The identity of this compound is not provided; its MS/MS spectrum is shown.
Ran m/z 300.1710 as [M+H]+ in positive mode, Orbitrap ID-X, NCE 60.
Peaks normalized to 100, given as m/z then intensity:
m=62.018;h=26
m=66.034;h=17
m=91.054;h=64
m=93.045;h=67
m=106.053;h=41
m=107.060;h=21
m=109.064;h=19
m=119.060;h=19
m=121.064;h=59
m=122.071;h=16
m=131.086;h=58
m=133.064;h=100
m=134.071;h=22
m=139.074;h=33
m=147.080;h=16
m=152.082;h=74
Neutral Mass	299.1634
Precursor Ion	C17H22N3O2+
Fragments	152.082 C7H10N3O+; 133.064 C7H7N3+; 93.045 C5H5N2+
Diagnostic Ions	91.054 = benzyl/tropylium
Formula	C17H21N3O2
Rdbe	9
Groups	methoxy; aniline nitrogen; benzene ring; pyrrolidine; pyrimidine
Smiles	COCc1cc(N2CCC(c3ccccc3OC)C2)ncn1
